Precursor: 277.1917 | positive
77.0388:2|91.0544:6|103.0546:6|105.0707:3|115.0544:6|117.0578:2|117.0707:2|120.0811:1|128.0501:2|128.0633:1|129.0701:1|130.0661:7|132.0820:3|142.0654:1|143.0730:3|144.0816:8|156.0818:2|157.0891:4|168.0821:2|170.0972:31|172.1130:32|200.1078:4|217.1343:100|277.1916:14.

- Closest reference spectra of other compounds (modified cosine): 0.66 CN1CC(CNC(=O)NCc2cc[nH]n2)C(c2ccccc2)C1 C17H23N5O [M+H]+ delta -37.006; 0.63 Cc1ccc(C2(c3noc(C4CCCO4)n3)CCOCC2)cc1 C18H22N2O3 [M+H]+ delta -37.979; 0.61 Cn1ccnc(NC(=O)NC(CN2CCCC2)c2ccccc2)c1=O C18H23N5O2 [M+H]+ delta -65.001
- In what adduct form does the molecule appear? [M+H]+
- Best-fit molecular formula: C16H24N2O2
- Peak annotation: 217.1343 C13H17N2O+; 172.1130 C12H14N+; 170.0972 C12H12N+; 144.0816 C10H10N+; 130.0661 C9H8N+; 115.0544 C9H7+; 103.0546 C8H7+; 91.0544 C7H7+
- Marker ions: 91.0544 = benzyl/tropylium
- Candidate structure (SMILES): CC(C)OC(CN1CCC(C(N)=O)C1)c1ccccc1
- Instrument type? Bruker timsTOF Pro 2
- Which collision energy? 20/40/60 eV combined
